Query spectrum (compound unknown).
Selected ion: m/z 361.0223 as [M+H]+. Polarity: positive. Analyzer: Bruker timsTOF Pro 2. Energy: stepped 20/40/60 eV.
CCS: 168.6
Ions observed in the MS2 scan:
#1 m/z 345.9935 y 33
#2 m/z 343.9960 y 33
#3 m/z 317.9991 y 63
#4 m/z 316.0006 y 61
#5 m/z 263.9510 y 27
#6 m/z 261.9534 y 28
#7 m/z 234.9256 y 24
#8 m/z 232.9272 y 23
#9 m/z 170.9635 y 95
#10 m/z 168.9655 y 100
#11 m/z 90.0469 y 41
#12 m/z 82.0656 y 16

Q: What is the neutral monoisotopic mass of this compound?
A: 360.0143
Q: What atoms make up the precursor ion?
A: C13H18BrN2O3S+
Q: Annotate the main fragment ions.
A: 343.9960 C13H15BrNO3S+; 316.0006 C12H15BrNO2S+; 261.9534 C8H9BrNO2S+; 168.9655 C7H6Br+; 90.0469 C7H6+
Q: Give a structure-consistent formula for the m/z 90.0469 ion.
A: C7H6+
Q: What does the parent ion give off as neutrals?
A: H3N (ammonia) to 343.9960, CH3NO (formamide (or NH3 + CO)) to 316.0006
Q: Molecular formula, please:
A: C13H17BrN2O3S
Q: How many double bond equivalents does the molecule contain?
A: 6
Q: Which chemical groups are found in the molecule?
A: amide, sulfonamide, benzene ring, piperidine, aryl bromide
Q: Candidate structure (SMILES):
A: Cc1ccc(Br)cc1S(=O)(=O)N1CCC(C(N)=O)CC1
